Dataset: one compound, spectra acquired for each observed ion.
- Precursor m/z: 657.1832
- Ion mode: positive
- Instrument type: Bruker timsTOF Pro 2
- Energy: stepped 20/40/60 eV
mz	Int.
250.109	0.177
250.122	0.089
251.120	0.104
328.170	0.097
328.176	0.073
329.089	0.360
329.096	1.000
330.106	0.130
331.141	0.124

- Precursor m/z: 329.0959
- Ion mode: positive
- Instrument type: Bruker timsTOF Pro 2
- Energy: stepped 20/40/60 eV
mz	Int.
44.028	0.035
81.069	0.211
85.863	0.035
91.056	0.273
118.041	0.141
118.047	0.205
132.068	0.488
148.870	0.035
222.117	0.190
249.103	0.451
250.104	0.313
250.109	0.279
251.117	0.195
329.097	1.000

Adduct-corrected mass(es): 328.0880 from 657.1832 as [2M+H]+; 328.0886 from 329.0959 as [M+H]+.
Question: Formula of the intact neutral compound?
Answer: C17H16N2O3S
Question: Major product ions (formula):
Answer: from the [M+H]+ precursor, 251.117 C16H15N2O+, 250.109 C16H14N2O+, 249.103 C16H13N2O+, 132.068 C8H8N2+, 118.041 C8H6O+
Question: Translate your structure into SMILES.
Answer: c1cc(NC(=O)c2ccc(CS(C)(=O)=O)cc2)cc2cc[nH]c12
